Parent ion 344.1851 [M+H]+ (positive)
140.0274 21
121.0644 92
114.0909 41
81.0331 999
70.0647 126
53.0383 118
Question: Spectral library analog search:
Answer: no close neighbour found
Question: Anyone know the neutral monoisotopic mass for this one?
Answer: 343.1784
Question: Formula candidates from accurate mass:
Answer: C18H27F2NOS (-0.9 ppm), C20H25NO4 (-1.6 ppm), C11H24F3N7S (+3.6 ppm); 21 CHNOPSFCl formulas within 5 ppm
Question: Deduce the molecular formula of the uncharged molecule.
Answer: C20H25NO4
Question: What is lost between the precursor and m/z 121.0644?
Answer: C12H17NO3
Question: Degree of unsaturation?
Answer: 9
Question: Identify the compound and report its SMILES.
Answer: COc1ccc(CCC(=O)N(Cc2ccco2)C2CCOCC2)cc1
Question: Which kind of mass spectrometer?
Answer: Orbitrap ID-X
Question: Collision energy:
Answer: NCE 60%
